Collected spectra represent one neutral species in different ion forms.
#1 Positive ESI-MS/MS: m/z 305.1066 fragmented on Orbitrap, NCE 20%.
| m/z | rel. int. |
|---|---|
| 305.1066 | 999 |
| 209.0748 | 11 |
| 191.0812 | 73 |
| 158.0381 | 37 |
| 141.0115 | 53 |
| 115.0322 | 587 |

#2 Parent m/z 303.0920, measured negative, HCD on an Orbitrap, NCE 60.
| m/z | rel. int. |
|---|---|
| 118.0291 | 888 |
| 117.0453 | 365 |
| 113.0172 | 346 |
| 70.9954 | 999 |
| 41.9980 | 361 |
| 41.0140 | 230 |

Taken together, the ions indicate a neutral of 304.0993 from 305.1066 as [M+H]+, 304.0993 from 303.0920 as [M-H]-.
Question: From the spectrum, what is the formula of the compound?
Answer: C14H16N4O2S
Question: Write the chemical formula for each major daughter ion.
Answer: from the [M-H]- precursor, 117.0453 C7H5N2-, 41.9980 CNO-, 41.0140 CHN2-
Question: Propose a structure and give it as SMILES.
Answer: CCOc1ccccc1C=NNC(=O)c1sc(N)nc1C
